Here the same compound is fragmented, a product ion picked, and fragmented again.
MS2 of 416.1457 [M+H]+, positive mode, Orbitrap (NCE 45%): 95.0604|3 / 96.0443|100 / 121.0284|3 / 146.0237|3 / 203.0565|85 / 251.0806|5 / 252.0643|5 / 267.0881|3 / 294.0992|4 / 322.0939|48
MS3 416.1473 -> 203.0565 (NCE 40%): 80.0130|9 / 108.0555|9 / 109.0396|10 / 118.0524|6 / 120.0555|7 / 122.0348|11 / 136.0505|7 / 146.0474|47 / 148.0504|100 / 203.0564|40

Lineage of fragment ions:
C21H18N7O3+ -(C12H11N3O)-> C9H7N4O2+
FORMULA: C21H17N7O3
SMILES: c1nn(-c2ccc(=O)[nH]n2)c(C)c1C(=O)Nc1cccc(C(=O)Nc2ccncc2)c1
